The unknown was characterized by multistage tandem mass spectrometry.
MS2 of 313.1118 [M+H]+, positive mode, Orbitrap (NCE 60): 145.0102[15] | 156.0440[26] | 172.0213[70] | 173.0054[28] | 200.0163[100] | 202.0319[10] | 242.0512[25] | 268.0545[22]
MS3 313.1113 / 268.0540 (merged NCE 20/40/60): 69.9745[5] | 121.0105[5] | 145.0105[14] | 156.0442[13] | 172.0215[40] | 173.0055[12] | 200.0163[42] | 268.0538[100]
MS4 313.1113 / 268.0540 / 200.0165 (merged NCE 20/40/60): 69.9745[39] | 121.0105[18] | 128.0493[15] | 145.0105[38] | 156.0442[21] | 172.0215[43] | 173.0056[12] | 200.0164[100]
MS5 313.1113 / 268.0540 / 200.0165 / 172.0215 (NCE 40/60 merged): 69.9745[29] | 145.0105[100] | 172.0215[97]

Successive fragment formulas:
C16H17N4OS+, minus C2H7N gives C14H10N3OS+
Formula	C16H16N4OS
Smiles	Cc1nc2sc(-c3ccccc3)cc2c(=O)n1N=CN(C)C
